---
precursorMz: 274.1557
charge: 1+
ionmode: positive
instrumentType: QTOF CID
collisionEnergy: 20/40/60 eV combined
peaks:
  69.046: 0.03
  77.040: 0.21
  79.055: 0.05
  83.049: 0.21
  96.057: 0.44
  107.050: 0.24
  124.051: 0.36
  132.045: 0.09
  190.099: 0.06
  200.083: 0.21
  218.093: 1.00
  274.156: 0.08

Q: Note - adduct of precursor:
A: [M+H]+
Q: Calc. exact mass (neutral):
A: 273.1477
Q: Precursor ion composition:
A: C15H20N3O2+
Q: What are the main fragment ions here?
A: 218.093 C11H12N3O2+, 124.051 C5H6N3O+, 96.057 C4H6N3+
Q: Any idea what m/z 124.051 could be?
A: C5H6N3O+
Q: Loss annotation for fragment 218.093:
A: C4H8
Q: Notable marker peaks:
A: 77.040 = phenyl
Q: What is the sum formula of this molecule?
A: C15H19N3O2
Q: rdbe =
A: 8
Q: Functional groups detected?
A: amide, benzene ring, pyrazole
Q: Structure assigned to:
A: N-[1-(butan-2-yl)-1H-pyrazol-5-yl]-2-phenoxyacetamide
Q: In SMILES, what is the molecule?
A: CCC(C)n1nccc1NC(=O)COc1ccccc1
